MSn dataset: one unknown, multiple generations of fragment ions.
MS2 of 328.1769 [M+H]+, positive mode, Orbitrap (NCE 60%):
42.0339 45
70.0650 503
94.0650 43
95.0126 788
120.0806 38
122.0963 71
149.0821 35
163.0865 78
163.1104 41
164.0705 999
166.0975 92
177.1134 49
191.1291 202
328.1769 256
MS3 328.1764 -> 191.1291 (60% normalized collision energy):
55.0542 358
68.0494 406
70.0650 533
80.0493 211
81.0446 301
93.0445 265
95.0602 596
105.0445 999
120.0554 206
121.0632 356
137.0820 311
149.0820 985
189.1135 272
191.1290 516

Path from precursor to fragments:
C17H22N5O2+ -(C7H7NO2)-> C10H15N4+
- Which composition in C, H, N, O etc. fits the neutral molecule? C17H21N5O2
- Structure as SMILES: O=C(c1ccco1)N1CCN(c2cnnc(N3CCCC3)c2)CC1
